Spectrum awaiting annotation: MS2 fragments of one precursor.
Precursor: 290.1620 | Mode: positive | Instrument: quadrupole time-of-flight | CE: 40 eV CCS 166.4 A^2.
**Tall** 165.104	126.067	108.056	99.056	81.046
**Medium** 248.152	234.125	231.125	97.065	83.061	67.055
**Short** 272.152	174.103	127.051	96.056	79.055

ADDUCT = [M+H]+
FORMULA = C14H19N5O2
SMILES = Cc1nnc(CC2CCC(Nc3nccc(CO)n3)C2)o1
